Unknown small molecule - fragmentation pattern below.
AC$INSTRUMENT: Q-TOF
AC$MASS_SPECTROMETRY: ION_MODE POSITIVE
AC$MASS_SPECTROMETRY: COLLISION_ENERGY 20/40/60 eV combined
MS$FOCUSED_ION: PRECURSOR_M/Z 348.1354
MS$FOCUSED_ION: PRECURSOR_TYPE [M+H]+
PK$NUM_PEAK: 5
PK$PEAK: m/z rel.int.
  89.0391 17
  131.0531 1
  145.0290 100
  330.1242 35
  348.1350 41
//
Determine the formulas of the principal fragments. 330.1242 C20H16N3O2+; 145.0290 C9H5O2+; 89.0391 C7H5+. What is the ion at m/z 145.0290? C9H5O2+. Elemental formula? C20H17N3O3. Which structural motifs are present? amide, benzene ring, furan, pyrazole. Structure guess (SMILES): Cc1c(NC(=O)c2cc3ccccc3o2)c(=O)n(-c2ccccc2)n1C. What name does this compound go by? N-(1,5-dimethyl-3-oxo-2-phenyl-2,3-dihydro-1H-pyrazol-4-yl)-1-benzofuran-2-carboxamide.
